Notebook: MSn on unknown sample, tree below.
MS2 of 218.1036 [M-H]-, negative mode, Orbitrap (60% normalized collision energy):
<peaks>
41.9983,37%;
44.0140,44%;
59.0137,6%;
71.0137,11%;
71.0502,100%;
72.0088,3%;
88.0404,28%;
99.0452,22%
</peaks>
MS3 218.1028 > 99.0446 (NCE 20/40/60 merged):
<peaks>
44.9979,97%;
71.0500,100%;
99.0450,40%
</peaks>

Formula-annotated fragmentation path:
C9H16NO5- -(C4H9NO3)-> C5H7O2-
- Predicted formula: C9H17NO5
- Which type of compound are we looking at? Organooxygen compounds / Alcohols and polyols
- What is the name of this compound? pantothenic acid
- In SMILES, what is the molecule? CC(C)(CO)C(O)C(=O)NCCC(=O)O
- Reported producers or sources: Caenorhabditis elegans
